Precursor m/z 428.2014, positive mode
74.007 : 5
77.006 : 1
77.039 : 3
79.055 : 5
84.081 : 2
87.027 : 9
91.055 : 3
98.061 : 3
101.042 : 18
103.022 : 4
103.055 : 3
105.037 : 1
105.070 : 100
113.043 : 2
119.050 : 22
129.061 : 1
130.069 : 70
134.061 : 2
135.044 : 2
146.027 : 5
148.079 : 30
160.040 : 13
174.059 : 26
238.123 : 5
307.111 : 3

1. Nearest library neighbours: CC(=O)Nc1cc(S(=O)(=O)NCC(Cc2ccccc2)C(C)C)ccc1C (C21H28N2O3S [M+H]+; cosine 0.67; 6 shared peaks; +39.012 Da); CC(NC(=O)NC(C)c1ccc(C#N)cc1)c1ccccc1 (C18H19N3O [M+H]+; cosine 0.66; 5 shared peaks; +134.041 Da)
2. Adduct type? [M+H]+
3. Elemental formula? C23H29N3O3S
4. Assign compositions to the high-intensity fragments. 148.079 C6H14NOS+, 130.069 C6H12NS+, 105.070 C8H9+
5. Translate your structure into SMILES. Cc1ccc(CNC(=O)c2cccc(CNC(=O)N3CCS(=O)CC(C)C3)c2)cc1
6. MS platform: Bruker timsTOF Pro 2
7. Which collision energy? 40 eV
8. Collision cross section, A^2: 208.4
